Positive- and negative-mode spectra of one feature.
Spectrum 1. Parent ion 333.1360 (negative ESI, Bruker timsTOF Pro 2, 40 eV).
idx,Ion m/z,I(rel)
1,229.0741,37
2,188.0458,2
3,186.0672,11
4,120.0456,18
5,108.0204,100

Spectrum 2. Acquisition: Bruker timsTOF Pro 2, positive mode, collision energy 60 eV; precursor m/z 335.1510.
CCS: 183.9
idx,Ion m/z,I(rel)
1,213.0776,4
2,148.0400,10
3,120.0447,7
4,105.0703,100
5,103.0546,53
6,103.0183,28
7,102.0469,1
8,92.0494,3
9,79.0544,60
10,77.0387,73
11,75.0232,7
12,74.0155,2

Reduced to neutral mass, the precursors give 334.1433 from 333.1360 as [M-H]-; 334.1437 from 335.1510 as [M+H]+.
- Molecular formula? C19H18N4O2
- Can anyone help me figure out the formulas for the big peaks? from the [M-H]- precursor, 229.0741 C11H9N4O2-; 186.0672 C10H8N3O-; 120.0456 C7H6NO-; 108.0204 C4H2N3O-
- Proposed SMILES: NC(=O)c1ccc(C(=O)Nc2ccnn2CCc2ccccc2)cc1
